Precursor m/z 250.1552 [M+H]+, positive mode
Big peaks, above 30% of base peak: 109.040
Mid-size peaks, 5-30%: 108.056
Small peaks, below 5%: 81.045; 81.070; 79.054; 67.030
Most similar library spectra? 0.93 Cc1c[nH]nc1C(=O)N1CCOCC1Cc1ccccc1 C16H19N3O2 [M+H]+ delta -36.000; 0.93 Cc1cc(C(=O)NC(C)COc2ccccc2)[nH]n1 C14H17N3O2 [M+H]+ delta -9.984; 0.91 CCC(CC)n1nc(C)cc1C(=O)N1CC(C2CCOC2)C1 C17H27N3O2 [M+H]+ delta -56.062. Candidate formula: C13H19N3O2. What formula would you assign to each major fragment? 109.040 C5H5N2O+, 108.056 C5H6N3+. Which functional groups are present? amide; morpholine; pyrazole. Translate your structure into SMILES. Cc1cc(C(=O)N2CCOC3CCCCC32)[nH]n1. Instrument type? Bruker timsTOF Pro 2. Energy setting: 60 eV. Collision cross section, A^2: 155.9.
